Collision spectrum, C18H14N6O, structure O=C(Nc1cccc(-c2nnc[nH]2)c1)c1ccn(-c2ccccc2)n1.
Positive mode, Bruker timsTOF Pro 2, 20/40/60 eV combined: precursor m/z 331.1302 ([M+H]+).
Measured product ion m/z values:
**W [up to 5%]** 89.039
**M [5 to 30%]** 116.050, 331.131, 142.053
**S [over 30%]** 171.056
Collision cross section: 190.4
